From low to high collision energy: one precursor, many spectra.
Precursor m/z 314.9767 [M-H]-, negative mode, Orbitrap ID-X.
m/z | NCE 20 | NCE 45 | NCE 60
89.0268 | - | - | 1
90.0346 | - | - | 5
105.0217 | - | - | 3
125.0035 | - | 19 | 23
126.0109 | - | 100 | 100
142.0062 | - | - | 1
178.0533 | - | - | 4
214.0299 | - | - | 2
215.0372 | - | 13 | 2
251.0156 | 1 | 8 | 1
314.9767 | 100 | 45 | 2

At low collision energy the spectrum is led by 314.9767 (C12H9Cl2N2O2S-); at high energy, 126.0109 (C6H5ClN-) takes over.
{"fragments": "126.0109 C6H5ClN-", "formula": "C12H10Cl2N2O2S", "smiles": "Nc1cc(S(=O)(=O)Nc2ccccc2Cl)ccc1Cl"}
